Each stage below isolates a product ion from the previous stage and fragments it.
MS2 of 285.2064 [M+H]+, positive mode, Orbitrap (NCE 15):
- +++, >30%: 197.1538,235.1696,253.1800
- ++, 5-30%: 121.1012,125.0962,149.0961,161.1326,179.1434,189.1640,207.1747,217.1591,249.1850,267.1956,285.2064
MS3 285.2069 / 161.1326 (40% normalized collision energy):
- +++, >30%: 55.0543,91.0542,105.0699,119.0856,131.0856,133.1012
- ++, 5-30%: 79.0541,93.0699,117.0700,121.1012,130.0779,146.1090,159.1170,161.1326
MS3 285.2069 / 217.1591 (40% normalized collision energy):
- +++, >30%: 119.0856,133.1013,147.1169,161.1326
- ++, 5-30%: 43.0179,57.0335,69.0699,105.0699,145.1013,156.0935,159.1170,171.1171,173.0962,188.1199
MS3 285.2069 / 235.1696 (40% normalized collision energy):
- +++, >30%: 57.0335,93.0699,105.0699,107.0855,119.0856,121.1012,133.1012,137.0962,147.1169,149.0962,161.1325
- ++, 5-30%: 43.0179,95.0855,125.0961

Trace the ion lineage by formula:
C16H29O4+, minus C4H12O4 gives C12H17+
C16H29O4+, minus CH8O3 gives C15H21O+
C16H29O4+, minus CH6O2 gives C15H23O2+
Formula	C16H28O4
Class	Oxepanes
Smiles	CCCCCCC1OC23OC1CCC2CCC(O)C3O
